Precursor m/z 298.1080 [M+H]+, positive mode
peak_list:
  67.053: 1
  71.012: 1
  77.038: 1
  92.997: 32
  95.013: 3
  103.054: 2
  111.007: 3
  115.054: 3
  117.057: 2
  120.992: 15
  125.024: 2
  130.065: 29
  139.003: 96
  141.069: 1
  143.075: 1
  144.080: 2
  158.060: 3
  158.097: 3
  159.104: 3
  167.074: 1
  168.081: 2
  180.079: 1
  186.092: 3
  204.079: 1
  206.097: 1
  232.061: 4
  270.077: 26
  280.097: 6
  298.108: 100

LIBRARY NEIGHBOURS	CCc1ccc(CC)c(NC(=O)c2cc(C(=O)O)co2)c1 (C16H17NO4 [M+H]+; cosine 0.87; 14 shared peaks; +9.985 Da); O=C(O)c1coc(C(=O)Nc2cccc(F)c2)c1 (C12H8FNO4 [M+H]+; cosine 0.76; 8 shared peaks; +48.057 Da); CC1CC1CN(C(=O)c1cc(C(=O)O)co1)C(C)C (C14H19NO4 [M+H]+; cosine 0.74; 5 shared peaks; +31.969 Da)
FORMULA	C17H15NO4
FRAGMENTS	139.003 C6H3O4+; 130.065 C9H8N+; 92.997 C5HO2+
SMILES	O=C(O)c1coc(C(=O)N2CC3(CCC3)c3ccccc32)c1
INSTRUMENT	Bruker timsTOF Pro 2
COLLISION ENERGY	20/40/60 eV combined
CCS	169.1
